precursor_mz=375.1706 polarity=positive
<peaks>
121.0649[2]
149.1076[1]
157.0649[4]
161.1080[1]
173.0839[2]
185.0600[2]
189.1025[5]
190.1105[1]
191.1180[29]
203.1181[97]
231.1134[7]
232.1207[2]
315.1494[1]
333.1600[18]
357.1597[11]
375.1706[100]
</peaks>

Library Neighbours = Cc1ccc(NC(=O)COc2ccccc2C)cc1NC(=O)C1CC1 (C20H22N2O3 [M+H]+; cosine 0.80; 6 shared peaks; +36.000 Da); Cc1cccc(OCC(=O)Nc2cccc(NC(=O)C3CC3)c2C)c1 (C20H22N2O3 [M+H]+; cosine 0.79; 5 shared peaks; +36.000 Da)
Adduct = [M+H]+
Candidate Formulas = C23H22N2O3 (+0.8 ppm), C22H27ClO3 (-4.1 ppm), C11H26N4O10 (-4.2 ppm), C18H22F4N2O2 (+4.2 ppm); 45 CHNOPSFCl formulas within 5 ppm
Formula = C23H22N2O3
Fragments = 333.1600 C21H21N2O2+, 203.1181 C12H15N2O+, 191.1180 C11H15N2O+
Neutral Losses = C2H2O (ketene) to 333.1600
Groups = amide, benzene ring
Smiles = CC(=O)N1CCCc2ccc(NC(=O)COc3ccc4ccccc4c3)cc21
Instrument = Orbitrap ID-X
Collision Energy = NCE 20%
